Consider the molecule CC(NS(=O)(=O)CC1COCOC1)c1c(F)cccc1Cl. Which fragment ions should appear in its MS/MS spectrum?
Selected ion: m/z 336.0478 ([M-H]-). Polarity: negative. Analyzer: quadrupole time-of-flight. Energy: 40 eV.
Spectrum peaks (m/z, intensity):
207.058	3
206.050	100
191.971	7
176.039	3
165.022	13
158.027	3
128.992	9
105.997	29
104.990	18
77.977	10
64.971	2
63.961	3
Ion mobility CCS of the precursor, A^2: 170.1
